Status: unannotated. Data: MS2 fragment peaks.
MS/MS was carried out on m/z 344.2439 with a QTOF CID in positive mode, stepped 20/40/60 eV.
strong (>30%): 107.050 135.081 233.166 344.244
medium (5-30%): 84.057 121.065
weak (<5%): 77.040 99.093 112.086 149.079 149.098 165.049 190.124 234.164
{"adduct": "[M+H]+", "formula": "C19H29N5O", "smiles": "CCOc1ccc(CN2CCN(Cc3nnc(C)n3CC)CC2)cc1", "name": "1-[(4-ethoxyphenyl)methyl]-4-[(4-ethyl-5-methyl-4H-1,2,4-triazol-3-yl)methyl]piperazine"}
